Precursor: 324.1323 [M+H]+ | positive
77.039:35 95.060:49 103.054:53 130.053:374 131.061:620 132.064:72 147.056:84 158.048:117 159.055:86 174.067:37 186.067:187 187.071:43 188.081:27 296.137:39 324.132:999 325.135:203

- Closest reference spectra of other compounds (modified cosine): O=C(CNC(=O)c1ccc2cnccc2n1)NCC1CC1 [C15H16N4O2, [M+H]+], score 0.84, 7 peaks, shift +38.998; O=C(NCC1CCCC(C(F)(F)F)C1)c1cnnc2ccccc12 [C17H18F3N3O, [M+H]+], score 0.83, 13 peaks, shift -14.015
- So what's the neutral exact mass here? 323.1245
- Formulas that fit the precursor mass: C16H16F3N3O (+1.5 ppm), C12H22ClF4NO2 (-7.7 ppm), C15H18FN3O4 (-9.6 ppm); 42 CHNOPSFCl formulas within 10 ppm
- Which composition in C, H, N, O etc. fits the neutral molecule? C16H16F3N3O
- Fragment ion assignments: 186.067 C10H8N3O+, 131.061 C8H7N2+, 130.053 C8H6N2+
- Inferred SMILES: O=C(NCC1(C(F)(F)F)CCCC1)c1cnnc2ccccc12
- MS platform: Bruker timsTOF Pro 2
- CE: 40 eV
- Collision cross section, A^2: 172.9
